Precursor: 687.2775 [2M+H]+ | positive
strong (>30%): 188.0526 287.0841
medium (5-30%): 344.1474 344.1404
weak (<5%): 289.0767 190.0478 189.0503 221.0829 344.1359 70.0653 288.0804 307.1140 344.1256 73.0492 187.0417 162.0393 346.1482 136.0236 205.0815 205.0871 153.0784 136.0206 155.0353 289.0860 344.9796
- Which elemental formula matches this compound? C18H21N3O2S
- Fingerprint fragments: 70.0653 = pyrrolinium (proline/pyrrolidine immonium)
- Resolved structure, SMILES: CCN1CC(C(=O)N2CCCC2c2nc3ccccc3s2)CC1=O
- Instrument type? Bruker timsTOF Pro 2
- Collision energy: 60 eV
- Collision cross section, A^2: 245.5
